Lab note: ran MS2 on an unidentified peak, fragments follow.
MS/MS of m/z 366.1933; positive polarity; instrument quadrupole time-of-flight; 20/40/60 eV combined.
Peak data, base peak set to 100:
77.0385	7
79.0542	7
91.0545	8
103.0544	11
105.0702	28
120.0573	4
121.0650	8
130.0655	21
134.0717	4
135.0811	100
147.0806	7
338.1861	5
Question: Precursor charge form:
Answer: [M+H]+
Question: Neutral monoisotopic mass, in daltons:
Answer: 365.1852
Question: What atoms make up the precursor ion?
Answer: C20H24N5O2+
Question: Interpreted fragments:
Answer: 135.0811 C9H11O+; 130.0655 C9H8N+; 105.0702 C8H9+
Question: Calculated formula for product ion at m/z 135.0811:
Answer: C9H11O+
Question: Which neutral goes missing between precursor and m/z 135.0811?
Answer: C11H13N5O
Question: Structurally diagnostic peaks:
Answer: 121.0650 = methoxybenzyl; 91.0545 = benzyl/tropylium; 77.0385 = phenyl
Question: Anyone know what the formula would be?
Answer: C20H23N5O2
Question: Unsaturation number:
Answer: 12
Question: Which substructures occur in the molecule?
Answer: amide; methoxy; benzene ring
Question: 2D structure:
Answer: COc1ccc(CCNC(=O)Cn2nnc(Cc3ccc(C)cc3)n2)cc1
